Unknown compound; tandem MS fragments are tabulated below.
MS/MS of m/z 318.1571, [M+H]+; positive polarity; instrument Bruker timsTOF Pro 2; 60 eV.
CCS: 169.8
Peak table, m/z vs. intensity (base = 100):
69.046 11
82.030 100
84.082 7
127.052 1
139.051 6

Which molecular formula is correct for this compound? C15H19N5O3
Which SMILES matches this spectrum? Cn1c(=O)ccn(CC(=O)NC2CCCC2n2ccnc2)c1=O
